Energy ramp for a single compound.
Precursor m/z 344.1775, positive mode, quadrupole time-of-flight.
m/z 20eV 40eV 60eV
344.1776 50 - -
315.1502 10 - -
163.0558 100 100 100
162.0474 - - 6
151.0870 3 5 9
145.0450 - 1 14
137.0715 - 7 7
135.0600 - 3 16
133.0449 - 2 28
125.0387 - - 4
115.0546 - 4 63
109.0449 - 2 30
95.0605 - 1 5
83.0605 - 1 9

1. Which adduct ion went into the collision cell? [M+H]+
2. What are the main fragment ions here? 163.0558 C10H8FO+; 145.0450 C10H6F+; 135.0600 C9H8F+; 133.0449 C9H6F+; 115.0546 C9H7+; 109.0449 C7H6F+
3. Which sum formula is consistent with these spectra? C19H22FN3O2
4. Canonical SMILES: Cc1c(CNCC2CCOC2c2ccnn2C)oc2ccc(F)cc12
